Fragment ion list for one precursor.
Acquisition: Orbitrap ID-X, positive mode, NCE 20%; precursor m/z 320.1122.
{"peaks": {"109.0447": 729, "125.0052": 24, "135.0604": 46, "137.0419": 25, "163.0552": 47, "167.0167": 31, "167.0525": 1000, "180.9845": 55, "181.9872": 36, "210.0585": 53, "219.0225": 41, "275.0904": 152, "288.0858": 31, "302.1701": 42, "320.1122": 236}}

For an [M+H]+ ion, the uncharged species has mass 320.1122 - 1.0073 = 319.1049 Da.
Taking C17H18FNO2S from the 26 candidates at 5 ppm (+2.2 ppm error, RDBE 9).
Major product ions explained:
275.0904 C16H16FOS+, loss of formamide (or NH3 + CO) (CH3NO)
210.0585 C10H12NO2S+, loss of C7H7F
167.0525 C9H11OS+, loss of C8H8FNO
163.0552 C10H8FO+, loss of C7H11NOS
109.0447 C7H6F+, loss of C10H13NO2S; fluorobenzyl
Fragments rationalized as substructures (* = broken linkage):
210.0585 *NC(=O)C1(c2cccs2)CCOCC1
167.0525 *C1(c2cccs2)CCOCC1
109.0447 *Cc1ccc(F)cc1
Spectrum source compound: O=C(NCc1ccc(F)cc1)C1(c2cccs2)CCOCC1, C17H18FNO2S.
